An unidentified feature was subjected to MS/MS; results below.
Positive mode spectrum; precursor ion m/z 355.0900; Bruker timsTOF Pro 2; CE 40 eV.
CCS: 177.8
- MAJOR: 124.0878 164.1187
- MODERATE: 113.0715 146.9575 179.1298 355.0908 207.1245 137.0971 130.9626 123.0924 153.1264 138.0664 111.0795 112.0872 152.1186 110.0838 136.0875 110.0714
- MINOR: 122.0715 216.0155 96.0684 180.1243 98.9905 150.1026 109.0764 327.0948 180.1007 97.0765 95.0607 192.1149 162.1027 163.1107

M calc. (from [M+H]+): 355.0900 - 1.0073 = 354.0827 Da
Mass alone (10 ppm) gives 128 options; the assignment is C14H18N4O3S2, error +2.0 ppm, RDBE 8.
Reading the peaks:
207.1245 C10H15N4O+, loss of C4H4O2S2
179.1298 C9H15N4+, loss of C5H4O3S2
164.1187 C9H14N3+, loss of C5H5NO3S2
146.9575 C4H3O2S2+, loss of C10H16N4O
130.9626 C4H3OS2+, loss of C10H16N4O2
124.0878 C6H10N3+, loss of C8H9NO3S2
113.0715 C5H9N2O+, loss of C9H10N2O2S2
Result: N-[1-(1,3-dimethyl-1H-pyrazol-5-yl)-2-oxopiperidin-3-yl]thiophene-2-sulfonamide | C14H18N4O3S2 | Cc1cc(N2CCCC(NS(=O)(=O)c3cccs3)C2=O)n(C)n1
